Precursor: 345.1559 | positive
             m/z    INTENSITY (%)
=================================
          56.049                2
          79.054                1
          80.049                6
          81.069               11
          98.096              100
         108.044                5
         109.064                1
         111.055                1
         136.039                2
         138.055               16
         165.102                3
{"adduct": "[M+H]+", "candidate_formulas": "C17H20N4O4 (+0.5 ppm), C14H21FN4O5 (-2.8 ppm), C12H21ClN8O2 (+3.0 ppm), C11H29N4O2PS2 (+4.8 ppm); 32 CHNOPSFCl formulas within 5 ppm", "formula": "C17H20N4O4", "precursor_ion": "C17H21N4O4+", "fragments": "138.055 C7H8NO2+, 98.096 C6H12N+, 81.069 C6H9+", "rdbe": "10", "groups": "urea, benzene ring", "smiles": "c1(C)noc(C2(NC(=O)Nc3ccc4c(c3)OCO4)CCCCC2)n1", "instrument": "Orbitrap ID-X", "collision_energy": "NCE 60%"}
